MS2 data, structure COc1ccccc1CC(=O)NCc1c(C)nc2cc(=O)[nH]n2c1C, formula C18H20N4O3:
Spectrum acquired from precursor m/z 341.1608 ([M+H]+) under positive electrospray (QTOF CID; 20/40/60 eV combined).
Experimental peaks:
Big peaks at m/z 176.082 [C9H10N3O+] 341.161 [C18H21N4O3+].
Mid-size peaks at m/z 91.054 [C7H7+] 94.065 148.087 [C8H10N3+] 164.082 [C8H10N3O+].
Small peaks at m/z 77.039 [C6H5+] 92.049 149.065 166.087 [C9H12NO2+].
